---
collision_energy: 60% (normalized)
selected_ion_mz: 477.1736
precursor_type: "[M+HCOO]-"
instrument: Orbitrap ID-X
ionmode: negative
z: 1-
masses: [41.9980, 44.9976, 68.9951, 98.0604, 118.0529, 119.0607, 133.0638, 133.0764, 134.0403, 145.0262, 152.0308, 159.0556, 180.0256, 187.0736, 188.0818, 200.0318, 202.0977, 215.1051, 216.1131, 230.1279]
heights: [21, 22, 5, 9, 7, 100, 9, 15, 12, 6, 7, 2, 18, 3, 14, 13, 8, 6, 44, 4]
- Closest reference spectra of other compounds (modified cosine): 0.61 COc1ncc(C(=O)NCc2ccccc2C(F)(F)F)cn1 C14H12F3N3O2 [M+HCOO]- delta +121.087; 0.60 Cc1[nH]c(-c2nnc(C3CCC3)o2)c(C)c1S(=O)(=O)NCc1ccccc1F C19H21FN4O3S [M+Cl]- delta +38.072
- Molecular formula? C22H23F3N4O2
- Which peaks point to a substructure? 41.9980 = cyanate
- SMILES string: Cc1cc(-c2nnc(C3CCC3)o2)c(C)n1CC(=O)NCc1ccccc1C(F)(F)F
